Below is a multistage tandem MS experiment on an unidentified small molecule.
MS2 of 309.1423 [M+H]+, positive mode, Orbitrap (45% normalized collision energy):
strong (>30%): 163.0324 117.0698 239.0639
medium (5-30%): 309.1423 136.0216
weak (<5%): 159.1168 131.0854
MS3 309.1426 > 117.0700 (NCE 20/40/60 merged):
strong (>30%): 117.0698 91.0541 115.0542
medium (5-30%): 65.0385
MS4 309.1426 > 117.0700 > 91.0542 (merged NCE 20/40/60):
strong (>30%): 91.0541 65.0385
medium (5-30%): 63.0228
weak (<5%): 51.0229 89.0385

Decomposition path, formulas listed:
C19H21N2S+ -(C10H12N2S)-> C9H9+ -(C2H2)-> C7H7+
Formula	C19H20N2S
Smiles	CC(C)C1CN2C(=NC1c1ccccc1)Sc1ccccc12
